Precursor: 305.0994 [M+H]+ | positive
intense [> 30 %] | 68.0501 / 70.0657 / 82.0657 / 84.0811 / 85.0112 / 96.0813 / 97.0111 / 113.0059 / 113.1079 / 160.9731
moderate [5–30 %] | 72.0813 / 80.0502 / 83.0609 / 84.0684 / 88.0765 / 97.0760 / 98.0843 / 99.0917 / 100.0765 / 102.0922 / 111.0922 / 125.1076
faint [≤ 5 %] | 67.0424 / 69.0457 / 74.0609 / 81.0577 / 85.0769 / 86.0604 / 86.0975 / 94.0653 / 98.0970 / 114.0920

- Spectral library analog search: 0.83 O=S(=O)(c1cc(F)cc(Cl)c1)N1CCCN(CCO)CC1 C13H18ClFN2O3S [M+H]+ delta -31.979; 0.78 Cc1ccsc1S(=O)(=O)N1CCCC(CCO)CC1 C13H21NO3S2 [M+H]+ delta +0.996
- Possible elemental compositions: C12H20N2O3S2 (+1.9 ppm), C17H14F2O3 (+3.4 ppm), C12H15ClF2N4O (+6.2 ppm); 57 CHNOPSFCl formulas within 10 ppm
- What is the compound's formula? C12H20N2O3S2
- MS2 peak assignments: 113.1079 C6H13N2+; 82.0657 C5H8N+; 70.0657 C4H8N+
- Structure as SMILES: Cc1ccsc1S(=O)(=O)N1CCCN(CCO)CC1
- Which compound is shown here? 2-{4-[(3-methylthiophen-2-yl)sulfonyl]-1,4-diazepan-1-yl}ethan-1-ol
- Instrument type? Bruker timsTOF Pro 2
- Energy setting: 60 eV
- CCS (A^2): 163.2
